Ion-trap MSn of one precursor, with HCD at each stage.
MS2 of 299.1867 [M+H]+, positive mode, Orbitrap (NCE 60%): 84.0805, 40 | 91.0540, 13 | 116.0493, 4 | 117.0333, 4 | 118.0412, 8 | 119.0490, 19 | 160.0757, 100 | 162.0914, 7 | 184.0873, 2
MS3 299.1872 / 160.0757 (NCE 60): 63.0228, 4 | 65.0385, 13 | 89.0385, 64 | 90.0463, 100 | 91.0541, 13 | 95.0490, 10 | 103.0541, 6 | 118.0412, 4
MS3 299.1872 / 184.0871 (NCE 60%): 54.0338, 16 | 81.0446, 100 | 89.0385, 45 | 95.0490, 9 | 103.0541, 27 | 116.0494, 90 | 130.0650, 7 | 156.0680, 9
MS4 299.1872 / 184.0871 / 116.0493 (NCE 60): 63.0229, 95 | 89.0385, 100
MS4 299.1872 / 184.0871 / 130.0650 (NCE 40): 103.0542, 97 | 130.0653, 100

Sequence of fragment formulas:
C17H23N4O+, minus C7H13N3 gives C10H10NO+
C17H23N4O+, minus C6H13NO gives C11H10N3+, minus C3H4N2 gives C8H6N+
C17H23N4O+, minus C6H13NO gives C11H10N3+, minus C2H2N2 gives C9H8N+
Neutral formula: C17H22N4O. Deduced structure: O=C(NCCN1CCCC1)c1cccc(Cn2ccnc2)c1.
